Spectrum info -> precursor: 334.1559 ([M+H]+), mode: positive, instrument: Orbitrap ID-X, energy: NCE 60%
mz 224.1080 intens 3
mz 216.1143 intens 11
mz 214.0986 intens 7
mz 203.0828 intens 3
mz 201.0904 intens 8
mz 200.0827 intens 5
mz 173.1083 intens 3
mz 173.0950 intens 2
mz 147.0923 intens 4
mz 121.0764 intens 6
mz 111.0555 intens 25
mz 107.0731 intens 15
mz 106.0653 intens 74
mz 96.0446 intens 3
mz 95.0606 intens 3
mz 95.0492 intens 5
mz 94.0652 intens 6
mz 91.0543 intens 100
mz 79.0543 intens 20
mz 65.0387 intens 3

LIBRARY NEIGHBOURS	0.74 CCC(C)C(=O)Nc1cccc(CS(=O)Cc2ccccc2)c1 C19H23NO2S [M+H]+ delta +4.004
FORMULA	C20H19N3O2
FRAGMENTS	111.0555 C5H7N2O+, 107.0731 C7H9N+, 106.0653 C7H8N+, 91.0543 C7H7+, 79.0543 C6H7+
SMILES	Cc1ccc(Oc2ccc(N(C)C(=O)Cc3ccccc3)cc2)nn1
